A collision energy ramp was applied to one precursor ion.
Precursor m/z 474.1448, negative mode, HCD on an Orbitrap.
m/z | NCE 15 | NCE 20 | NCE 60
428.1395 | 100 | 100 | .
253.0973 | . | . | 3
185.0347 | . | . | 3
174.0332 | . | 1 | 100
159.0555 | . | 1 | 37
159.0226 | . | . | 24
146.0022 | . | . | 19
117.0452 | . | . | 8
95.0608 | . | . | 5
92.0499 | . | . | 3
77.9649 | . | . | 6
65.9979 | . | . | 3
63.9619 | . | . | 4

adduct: [M+HCOO]-
fragments: 428.1395 C20H22N5O4S-
formula: C20H23N5O4S
smiles: CCn1cnc(S(=O)(=O)N2CCC(C(=O)Nc3cccc(-c4ccno4)c3)CC2)c1
name: 1-[(1-ETHYL-1H-IMIDAZOL-4-YL)SULFONYL]-N-[3-(1,2-OXAZOL-5-YL)PHENYL]PIPERIDINE-4-CARBOXAMIDE
